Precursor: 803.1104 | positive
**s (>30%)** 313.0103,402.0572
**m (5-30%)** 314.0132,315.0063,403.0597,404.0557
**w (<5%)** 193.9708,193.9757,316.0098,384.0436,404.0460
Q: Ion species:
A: [2M+H]+
Q: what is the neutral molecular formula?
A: C18H15N3O4S2
Q: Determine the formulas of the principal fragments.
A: 313.0103 C15H9N2O2S2+
Q: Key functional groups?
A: carboxylic acid, amide, benzene ring, thiophene, thiazole
Q: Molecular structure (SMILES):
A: O=C(O)CCNC(=O)c1ccc(NC(=O)c2cnc(-c3ccsc3)s2)cc1
Q: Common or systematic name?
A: 3-({4-[2-(thiophen-3-yl)-1,3-thiazole-5-amido]phenyl}formamido)propanoic acid
Q: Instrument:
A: Bruker timsTOF Pro 2
Q: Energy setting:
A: 20/40/60 eV combined
Q: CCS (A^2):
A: 282.1
